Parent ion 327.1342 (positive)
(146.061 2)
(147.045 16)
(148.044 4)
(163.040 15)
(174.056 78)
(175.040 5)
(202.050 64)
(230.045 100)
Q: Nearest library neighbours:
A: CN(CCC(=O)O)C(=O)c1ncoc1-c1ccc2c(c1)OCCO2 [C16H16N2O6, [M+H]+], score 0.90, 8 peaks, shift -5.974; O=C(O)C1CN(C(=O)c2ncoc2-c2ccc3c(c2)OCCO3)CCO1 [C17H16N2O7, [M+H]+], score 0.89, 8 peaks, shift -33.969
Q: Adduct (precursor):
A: [M+H]+
Q: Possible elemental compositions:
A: C18H18N2O4 (+0.8 ppm), C12H27N2O2PS2 (+5.4 ppm), C11H23FN4O2S2 (+7.0 ppm), C10H19FN4O7 (+9.6 ppm); 56 CHNOPSFCl formulas within 10 ppm
Q: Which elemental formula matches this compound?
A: C18H18N2O4
Q: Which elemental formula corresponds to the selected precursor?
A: C18H19N2O4+
Q: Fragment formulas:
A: 230.045 C12H8NO4+, 202.050 C11H8NO3+, 174.056 C10H8NO2+
Q: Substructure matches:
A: amide; benzene ring; piperidine; pyrrolidine
Q: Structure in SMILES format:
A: O=C(c1ncoc1-c1ccc2c(c1)OCCO2)N1CC2CCC1C2
Q: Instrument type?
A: Bruker timsTOF Pro 2
Q: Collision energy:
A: 40 eV
Q: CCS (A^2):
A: 174.0
